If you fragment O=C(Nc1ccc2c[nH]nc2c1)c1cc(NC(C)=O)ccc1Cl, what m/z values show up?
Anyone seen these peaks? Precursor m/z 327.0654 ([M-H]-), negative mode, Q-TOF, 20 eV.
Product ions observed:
<mass>285.056 327.067 158.037 249.078 286.054</mass>
<y>1.000 0.593 0.436 0.076 0.043</y>
<assignment>"C14H10ClN4O-" "C16H12ClN4O2-" "C8H4N3O-" "C14H9N4O-" ""</assignment>
CCS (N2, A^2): 168.1
